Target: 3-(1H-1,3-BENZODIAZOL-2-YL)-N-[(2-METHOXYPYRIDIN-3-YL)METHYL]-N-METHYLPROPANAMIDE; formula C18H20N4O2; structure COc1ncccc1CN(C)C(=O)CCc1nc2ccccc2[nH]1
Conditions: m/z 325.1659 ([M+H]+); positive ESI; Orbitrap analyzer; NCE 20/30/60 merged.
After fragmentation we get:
MZ:
65.0383 92.0490 94.0647 110.0596 122.0596 124.0753 131.0601 145.0757 153.1019 172.0868 173.0708 187.0864 294.1238 325.1640
rel_int:
3 12 13 64 67 2 45 17 71 4 100 3 3 41
